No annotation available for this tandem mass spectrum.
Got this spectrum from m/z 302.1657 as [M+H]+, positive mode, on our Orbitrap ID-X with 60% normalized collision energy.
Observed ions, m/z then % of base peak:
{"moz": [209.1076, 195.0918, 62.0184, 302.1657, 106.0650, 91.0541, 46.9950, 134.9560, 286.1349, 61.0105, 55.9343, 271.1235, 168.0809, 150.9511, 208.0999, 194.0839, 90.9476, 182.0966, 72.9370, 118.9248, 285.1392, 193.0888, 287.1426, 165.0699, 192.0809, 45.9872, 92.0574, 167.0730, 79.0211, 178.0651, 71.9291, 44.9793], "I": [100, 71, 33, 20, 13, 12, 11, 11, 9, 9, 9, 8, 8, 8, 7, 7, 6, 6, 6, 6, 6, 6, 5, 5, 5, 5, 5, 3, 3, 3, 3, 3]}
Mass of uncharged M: 301.1579. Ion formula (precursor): C20H20N3+. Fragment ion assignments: 286.1349 C19H16N3+, 209.1076 C14H13N2+, 195.0918 C13H11N2+. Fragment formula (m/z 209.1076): C14H13N2+. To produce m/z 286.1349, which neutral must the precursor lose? CH4. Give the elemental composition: C20H19N3. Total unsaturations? 13. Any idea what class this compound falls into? Benzenoids > Benzene and substituted derivatives > Diphenylmethanes. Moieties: aniline nitrogen; benzene ring. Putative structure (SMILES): CC1=CC(=C(c2ccc(N)cc2)c2ccc(N)cc2)C=CC1=N.
